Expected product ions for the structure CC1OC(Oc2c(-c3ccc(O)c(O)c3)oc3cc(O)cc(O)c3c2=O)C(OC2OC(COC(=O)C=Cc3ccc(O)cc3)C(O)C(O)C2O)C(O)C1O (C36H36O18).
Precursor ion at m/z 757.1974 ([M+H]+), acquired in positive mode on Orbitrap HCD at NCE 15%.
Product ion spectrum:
m/e,Relative [%],annotation
147.0441,100,C9H7O2+
165.0547,33,C9H9O3+
309.0971,24,C15H17O7+
257.0811,17,C15H13O4+
303.0503,17,C15H11O7+
419.1335,7,C21H23O9+
275.0920,5,C15H15O5+
291.0868,5,C15H15O6+
293.1025,4,C15H17O6+
449.1081,3,C21H21O11+
111.0440,3,C6H7O2+
